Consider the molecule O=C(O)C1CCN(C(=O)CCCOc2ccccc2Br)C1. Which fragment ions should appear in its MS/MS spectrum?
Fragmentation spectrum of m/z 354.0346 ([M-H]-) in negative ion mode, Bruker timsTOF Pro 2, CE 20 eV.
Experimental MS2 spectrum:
|| M/Z || abundance ||
|| 78.918 || 3 ||
|| 114.055 || 18 ||
|| 170.945 || 100 ||
|| 182.083 || 91 ||
|| 182.955 || 3 ||
|| 354.035 || 97 ||
Ion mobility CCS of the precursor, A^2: 247.4
